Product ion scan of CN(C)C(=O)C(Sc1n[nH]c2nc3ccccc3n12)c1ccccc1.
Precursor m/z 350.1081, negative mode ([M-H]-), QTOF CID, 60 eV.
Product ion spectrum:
188.017 100
156.044 39
142.041 24 C8H4N3-
174.013 7 C8H4N3S-
187.009 6 C8H3N4S-
157.052 5 C8H5N4-
131.050 2 C9H7O-
148.993 2
CCS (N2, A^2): 185.8
